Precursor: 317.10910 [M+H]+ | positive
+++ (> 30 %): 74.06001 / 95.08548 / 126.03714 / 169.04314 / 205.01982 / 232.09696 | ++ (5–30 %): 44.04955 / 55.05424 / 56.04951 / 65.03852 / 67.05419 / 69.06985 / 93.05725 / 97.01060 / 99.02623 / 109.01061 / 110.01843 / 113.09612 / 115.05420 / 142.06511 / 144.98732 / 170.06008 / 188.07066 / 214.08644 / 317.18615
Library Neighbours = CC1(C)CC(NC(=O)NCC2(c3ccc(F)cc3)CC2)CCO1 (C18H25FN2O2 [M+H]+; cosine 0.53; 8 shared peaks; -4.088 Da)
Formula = C14H21ClN2O2S
Precursor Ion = C14H22ClN2O2S+
Fragments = 205.01982 C7H10ClN2OS+; 169.04314 C7H9N2OS+; 126.03714 C6H8NS+; 95.08548 C7H11+; 74.06001 C3H8NO+
Smiles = CC1(C)CC(NC(=O)NCCc2ccc(Cl)s2)CCO1
Instrument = Orbitrap ID-X, MSn scans merged into one pseudo-MS2
Collision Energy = NCE 20/30/40/60 merged
